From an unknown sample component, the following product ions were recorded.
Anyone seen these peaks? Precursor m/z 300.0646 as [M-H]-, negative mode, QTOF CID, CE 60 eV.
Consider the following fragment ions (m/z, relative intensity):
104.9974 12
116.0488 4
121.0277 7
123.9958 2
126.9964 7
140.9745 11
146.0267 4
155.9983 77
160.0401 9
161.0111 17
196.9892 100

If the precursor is [M-H]-, then M = 300.0646 + 1.0073 = 301.0719 Da.
Mass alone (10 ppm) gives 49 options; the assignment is C13H16ClNO5, error +0.6 ppm, RDBE 6.
Given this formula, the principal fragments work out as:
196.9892 C8H4ClNO3-, loss of C5H11O2
161.0111 C8H3NO3-, loss of C5H12ClO2
160.0401 C9H6NO2-, loss of C4H9ClO3
155.9983 C7H5ClO2-, loss of C6H10NO3
126.9964 C6H4ClO-, loss of C7H11NO4
Conclusion: 4-[(3-chloro-4,5-dimethoxyphenyl)formamido]butanoic acid, C13H16ClNO5, COc1cc(C(=O)NCCCC(=O)O)cc(Cl)c1OC.
